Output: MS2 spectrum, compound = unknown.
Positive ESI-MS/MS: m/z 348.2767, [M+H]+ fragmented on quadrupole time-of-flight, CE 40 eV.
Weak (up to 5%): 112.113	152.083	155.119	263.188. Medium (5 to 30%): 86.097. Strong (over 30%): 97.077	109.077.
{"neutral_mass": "347.2685", "neutral_losses": "C5H11N (piperidine) to 263.188", "formula": "C19H33N5O", "smiles": "Cc1c(CNC(=O)NCC2(N3CCCCC3)CCCCC2)cnn1C"}
